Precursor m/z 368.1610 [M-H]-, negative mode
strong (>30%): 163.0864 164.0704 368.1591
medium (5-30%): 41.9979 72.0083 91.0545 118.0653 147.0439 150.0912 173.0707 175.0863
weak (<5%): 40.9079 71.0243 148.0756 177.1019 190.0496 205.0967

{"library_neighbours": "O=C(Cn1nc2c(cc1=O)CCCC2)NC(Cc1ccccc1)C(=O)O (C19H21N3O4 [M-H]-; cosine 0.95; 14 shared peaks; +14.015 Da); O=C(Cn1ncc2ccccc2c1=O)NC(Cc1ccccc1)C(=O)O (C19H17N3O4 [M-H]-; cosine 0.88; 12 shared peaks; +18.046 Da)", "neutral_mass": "369.1689", "formula": "C20H23N3O4", "fragments": "175.0863 C10H11N2O-; 164.0704 C9H10NO2-; 163.0864 C9H11N2O-; 118.0653 C8H8N-; 41.9979 CNO-", "smiles": "O=C(Cn1nc2c(cc1=O)CCCCC2)NC(Cc1ccccc1)C(=O)O", "instrument": "Orbitrap ID-X", "collision_energy": "NCE 20/45/60 merged"}
